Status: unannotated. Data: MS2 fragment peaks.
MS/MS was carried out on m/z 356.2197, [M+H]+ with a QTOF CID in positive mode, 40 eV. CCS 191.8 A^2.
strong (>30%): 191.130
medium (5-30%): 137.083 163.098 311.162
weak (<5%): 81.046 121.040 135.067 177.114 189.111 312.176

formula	C18H25N7O
smiles	CNc1cc(N2CCCC2CNc2ccc(C(=O)N(C)C)cn2)ncn1
